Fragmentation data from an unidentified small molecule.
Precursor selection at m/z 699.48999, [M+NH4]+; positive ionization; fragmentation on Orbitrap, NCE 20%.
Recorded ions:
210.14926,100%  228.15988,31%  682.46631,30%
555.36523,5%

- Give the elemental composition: C36H63N3O9
- Which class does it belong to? Organic acids and derivatives > Peptidomimetics > Depsipeptides
- Tentative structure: CCC(C)C1C(=O)OC(C(C)C)C(=O)N(C)C(C(C)CC)C(=O)OC(C(C)C)C(=O)N(C)C(C(C)CC)C(=O)OC(C(C)C)C(=O)N1C
- Can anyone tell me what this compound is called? Enniatin A
- Organisms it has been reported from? Fusarium oxysporum, Fusarium acuminatum
